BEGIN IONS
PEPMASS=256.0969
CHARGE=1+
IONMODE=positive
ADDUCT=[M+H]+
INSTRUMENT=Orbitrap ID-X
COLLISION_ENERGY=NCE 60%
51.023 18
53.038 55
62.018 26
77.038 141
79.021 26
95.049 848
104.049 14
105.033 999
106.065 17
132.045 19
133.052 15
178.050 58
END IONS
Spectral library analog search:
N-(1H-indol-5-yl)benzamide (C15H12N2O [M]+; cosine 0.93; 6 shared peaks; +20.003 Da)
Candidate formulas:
C15H13NO3 (+0.3 ppm), C13H15F2NS (+1.2 ppm), C8H19ClN3O2P (-2.8 ppm), C10H16F3NOS (-3.3 ppm); 12 CHNOPSFCl formulas within 5 ppm
What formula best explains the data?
C15H13NO3
Main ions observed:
178.050 C9H8NO3+; 105.033 C7H5O+; 77.038 C6H5+; 53.038 C4H5+
Diagnostic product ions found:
105.033 = benzoyl; 77.038 = phenyl
Compute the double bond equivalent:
10
What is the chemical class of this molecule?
Organic oxygen compounds > Organooxygen compounds > Carbonyl compounds
2D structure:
O=C(c1ccccc1)c1ccc2n1CCC2C(=O)O
Which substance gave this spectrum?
Ketorolac
